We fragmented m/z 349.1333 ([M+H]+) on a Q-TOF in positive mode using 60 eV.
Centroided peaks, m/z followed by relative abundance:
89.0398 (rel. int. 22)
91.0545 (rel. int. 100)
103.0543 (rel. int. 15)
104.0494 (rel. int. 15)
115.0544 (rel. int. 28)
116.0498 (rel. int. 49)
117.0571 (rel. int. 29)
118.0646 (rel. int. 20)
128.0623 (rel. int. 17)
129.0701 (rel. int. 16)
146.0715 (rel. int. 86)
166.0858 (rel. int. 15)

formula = C16H20N4O3S
groups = amide; benzene ring
smiles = CC(C)S(=O)(=O)CC(=O)N1CC(n2cc(-c3ccccc3)nn2)C1
